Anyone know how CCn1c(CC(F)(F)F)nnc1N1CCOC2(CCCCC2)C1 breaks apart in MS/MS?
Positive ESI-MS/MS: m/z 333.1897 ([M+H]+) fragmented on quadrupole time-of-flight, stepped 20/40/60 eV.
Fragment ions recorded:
67.055:4.3% | 95.086:15.2% | 173.064:19.7% | 193.070:17.4% | 221.102:11.2% | 237.096:3.8% | 239.112:27.8% | 333.191:100.0%
CCS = 174.1
